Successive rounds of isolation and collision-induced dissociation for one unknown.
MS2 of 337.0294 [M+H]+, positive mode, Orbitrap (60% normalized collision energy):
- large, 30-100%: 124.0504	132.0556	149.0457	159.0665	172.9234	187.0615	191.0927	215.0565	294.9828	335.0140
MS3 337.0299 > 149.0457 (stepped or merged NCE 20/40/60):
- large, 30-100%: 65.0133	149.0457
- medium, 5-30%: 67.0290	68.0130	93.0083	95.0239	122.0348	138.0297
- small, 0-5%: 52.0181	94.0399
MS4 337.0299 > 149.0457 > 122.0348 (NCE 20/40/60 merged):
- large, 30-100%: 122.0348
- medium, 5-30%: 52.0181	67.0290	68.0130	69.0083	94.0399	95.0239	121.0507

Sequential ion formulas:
C13H14BrN4O2+ -(C7H9BrO)-> C6H5N4O+ -(CHN)-> C5H4N3O+
Identify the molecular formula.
C13H13BrN4O2
Structure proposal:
O=C(Nc1cnc(N2CCCC2)nc1)c1ccc(Br)o1
